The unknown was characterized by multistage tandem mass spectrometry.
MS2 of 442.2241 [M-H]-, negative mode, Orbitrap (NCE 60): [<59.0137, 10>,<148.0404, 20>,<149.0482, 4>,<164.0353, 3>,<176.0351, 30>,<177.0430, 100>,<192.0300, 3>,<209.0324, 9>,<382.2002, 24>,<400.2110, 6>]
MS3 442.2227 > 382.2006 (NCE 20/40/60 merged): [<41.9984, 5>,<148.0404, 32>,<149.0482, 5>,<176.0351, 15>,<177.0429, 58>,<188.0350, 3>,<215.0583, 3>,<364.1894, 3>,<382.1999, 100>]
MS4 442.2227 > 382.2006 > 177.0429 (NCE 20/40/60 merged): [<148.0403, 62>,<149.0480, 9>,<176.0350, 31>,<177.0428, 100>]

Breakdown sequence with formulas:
C25H32NO6- -(C2H4O2)-> C23H28NO4- -(C14H21O)-> C9H7NO3-
Molecular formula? C25H33NO6
What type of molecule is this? Isoindoles and derivatives / Isoindoles
Candidate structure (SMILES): CC(=O)OC1CC2(C)C(CCC(C)C23Cc2c(O)cc4c(c2O3)CNC4=O)C(C)(C)C1O
Identify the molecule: Stachyin A
